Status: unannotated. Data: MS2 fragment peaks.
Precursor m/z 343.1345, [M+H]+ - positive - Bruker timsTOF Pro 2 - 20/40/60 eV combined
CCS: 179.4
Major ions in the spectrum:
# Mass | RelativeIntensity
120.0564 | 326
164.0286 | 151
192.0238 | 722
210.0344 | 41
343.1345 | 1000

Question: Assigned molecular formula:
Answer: C16H18N6OS
Question: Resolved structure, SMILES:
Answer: Cn1cc(-c2nc(C(=O)N3CCC(c4ncc[nH]4)CC3)cs2)cn1
